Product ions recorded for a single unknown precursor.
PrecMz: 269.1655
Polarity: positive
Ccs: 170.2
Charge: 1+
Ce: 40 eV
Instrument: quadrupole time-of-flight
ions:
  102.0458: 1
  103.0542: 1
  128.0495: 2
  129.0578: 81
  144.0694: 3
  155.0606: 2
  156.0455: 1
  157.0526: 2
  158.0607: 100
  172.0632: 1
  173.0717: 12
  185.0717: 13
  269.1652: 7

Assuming [M+H]+, what neutral mass results? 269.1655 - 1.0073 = 268.1582 Da.
13 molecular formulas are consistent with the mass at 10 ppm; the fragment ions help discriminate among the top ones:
C17H20N2O +2.5 ppm, 100%
C7H18F2N8O +4.0 ppm, 61%
C9H24N4O3S +4.9 ppm, 60%
C10H17FN8 +8.2 ppm, 96%
C10H17FN8 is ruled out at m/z 156.0455, a fragment that C17H20N2O explains as C10H6NO+.
Most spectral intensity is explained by C17H20N2O; it sits at +2.5 ppm with RDBE 9.
MS2 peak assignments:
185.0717 C11H9N2O+, loss of C6H12
173.0717 C10H9N2O+, loss of C7H12
158.0607 C10H8NO+, loss of C7H13N
144.0694 C9H8N2+, loss of C8H13O
129.0578 C9H7N+, loss of C8H14NO
Annotated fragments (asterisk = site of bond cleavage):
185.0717 *CNC(=O)c1cccc2ncccc12
173.0717 *NC(=O)c1cccc2ncccc12
158.0607 *C(=O)c1cccc2ncccc12
129.0578 *c1cccc2ncccc12
Formula C17H20N2O - structure c12cccc(C(=O)NCC(C)(C)C3CC3)c1cccn2.
